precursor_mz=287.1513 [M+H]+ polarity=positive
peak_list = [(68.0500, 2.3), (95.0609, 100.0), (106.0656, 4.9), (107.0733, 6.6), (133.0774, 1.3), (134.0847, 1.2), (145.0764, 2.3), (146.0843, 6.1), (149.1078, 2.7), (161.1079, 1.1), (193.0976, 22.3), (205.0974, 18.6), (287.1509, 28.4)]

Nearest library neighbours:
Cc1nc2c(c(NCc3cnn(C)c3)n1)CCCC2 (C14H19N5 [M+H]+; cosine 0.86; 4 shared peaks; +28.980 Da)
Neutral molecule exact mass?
286.1430
From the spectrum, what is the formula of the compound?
C15H18N4O2
Tentative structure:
Cc1c[nH]nc1CNc1cccc(N2CCOC2=O)c1C
Which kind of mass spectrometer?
Bruker timsTOF Pro 2
Collision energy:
stepped 20/40/60 eV
